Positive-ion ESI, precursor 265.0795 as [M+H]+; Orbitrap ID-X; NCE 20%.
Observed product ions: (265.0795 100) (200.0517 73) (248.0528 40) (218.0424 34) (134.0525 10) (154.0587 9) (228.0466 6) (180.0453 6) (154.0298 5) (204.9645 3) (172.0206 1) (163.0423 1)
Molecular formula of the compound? C10H11F3N2O3. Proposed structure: CC(N)(c1cc([N+](=O)[O-])ccc1F)C(F)(F)CO.
